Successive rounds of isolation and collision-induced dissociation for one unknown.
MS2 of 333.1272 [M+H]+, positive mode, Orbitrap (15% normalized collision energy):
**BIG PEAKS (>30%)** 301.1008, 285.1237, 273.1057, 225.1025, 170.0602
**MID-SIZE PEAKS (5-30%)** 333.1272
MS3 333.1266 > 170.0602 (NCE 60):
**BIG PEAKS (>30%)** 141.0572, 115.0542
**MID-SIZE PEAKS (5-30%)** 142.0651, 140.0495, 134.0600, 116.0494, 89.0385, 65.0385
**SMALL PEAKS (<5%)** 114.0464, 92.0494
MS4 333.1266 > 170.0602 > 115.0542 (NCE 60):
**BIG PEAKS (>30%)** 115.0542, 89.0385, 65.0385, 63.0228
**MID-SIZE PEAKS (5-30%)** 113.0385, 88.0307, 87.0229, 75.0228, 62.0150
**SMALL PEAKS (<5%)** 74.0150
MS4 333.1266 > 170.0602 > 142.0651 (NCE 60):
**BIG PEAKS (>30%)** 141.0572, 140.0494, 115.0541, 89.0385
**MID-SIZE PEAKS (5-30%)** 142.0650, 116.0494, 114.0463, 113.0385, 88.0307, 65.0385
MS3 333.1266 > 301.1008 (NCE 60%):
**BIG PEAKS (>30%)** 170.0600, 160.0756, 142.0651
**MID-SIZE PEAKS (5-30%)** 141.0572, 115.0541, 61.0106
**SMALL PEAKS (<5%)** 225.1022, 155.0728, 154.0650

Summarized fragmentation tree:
C17H21N2O3S+ -(C6H13NO2S)-> C11H8NO+ -(C2HNO)-> C9H7+
C17H21N2O3S+ -(C6H13NO2S)-> C11H8NO+ -(CO)-> C10H8N+
C17H21N2O3S+ -(CH4O)-> C16H17N2O2S+
- Best-fit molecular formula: C17H20N2O3S
- Structure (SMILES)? COC(=O)C(CCSC)NC(=O)c1cccc(-n2cccc2)c1
